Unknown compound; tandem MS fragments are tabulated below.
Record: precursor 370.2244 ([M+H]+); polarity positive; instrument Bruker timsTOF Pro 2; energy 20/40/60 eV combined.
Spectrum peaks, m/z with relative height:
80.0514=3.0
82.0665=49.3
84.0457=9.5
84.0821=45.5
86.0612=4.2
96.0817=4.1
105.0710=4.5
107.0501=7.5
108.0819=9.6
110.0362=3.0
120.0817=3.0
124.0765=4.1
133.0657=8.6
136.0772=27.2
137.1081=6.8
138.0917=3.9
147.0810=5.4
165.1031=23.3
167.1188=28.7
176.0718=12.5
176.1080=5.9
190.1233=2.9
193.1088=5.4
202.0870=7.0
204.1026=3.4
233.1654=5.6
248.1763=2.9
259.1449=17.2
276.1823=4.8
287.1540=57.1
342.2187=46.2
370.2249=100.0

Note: [M+H]+ assumed; M = 370.2244 - 1.0073 = 369.2171 Da.
Accurate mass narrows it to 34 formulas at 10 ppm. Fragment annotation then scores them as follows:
C17H28FN5O3 -1.3 ppm, 94%
C20H27N5O2 +1.8 ppm, 100%
C15H28ClN9 +4.1 ppm, 97%
Result: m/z 84.0457 explained (C4H6NO+, C20H27N5O2); not explained (C15H28ClN9).
Best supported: C20H27N5O2, mass error +1.8 ppm, RDBE 10.
Sub-formulas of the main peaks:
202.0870 C12H12NO2+, loss of C8H16N4
176.0718 C10H10NO2+, loss of C10H18N4
133.0657 C9H9O+, loss of C11H19N5O
107.0501 C7H7O+, loss of C13H21N5O
84.0821 C5H10N+, loss of C15H18N4O2; tetrahydropyridinium (piperidine type)
84.0457 C4H6NO+, loss of C16H22N4O
82.0665 C5H8N+, loss of C15H20N4O2
Rough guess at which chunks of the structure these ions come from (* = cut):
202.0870 *C(=O)N1CCC(Oc2ccccc2)CC1
107.0501 *C(*)Oc1ccccc1
84.0821 *C1CCNCC1
82.0665 *C1CCNCC1
The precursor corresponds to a C20H27N5O2 species with structure Cc1c(C(=O)N2CCC(Oc3ccccc3)CC2)nnn1C1CCNCC1.
